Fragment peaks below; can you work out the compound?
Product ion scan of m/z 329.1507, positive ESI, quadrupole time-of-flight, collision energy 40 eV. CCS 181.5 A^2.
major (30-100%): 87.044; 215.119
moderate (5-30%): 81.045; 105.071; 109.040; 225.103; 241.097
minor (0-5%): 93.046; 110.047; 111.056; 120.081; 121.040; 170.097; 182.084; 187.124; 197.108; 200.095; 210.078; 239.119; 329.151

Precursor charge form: [M+H]+
Exact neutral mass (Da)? 328.1423
Write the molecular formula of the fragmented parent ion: C18H21N2O4+
Which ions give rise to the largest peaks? 225.103 C14H13N2O+, 215.119 C13H15N2O+, 87.044 C4H7O2+
Fragment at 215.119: C13H15N2O+
What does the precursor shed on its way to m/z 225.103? C4H8O3
Identify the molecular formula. C18H20N2O4
How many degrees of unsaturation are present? 10
Functional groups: amide, benzene ring, pyridine
SMILES: Cc1cccc(Oc2ncccc2NC(=O)C2COCCO2)c1C
